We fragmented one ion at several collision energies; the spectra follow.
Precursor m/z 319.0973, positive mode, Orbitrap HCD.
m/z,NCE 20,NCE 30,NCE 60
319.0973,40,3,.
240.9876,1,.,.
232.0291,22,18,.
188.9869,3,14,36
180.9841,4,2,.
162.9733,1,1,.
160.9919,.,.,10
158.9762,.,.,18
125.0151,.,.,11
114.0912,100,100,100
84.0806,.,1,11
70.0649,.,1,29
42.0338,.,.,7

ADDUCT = [M+H]+
FRAGMENTS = 232.0291 C10H12Cl2NO+, 188.9869 C8H7Cl2O+, 158.9762 C7H5Cl2+, 125.0151 C7H6Cl+, 114.0912 C6H12NO+, 84.0806 C5H10N+, 70.0649 C4H8N+
FORMULA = C14H20Cl2N2O2
SMILES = Clc1cc(Cl)c(OC)c(CNCCN2CCOCC2)c1
